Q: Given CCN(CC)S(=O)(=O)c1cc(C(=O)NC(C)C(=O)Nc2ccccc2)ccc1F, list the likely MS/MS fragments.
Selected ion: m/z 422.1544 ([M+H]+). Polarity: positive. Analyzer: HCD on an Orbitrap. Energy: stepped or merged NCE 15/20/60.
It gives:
strong (>30%): 123.024 [C7H4FO+] 139.019 186.986 [C7H4FO3S+] 258.059 [C11H13FNO3S+] 301.102 [C13H18FN2O3S+] 329.096 [C14H18FN2O4S+]
medium (5-30%): 123.035 151.030
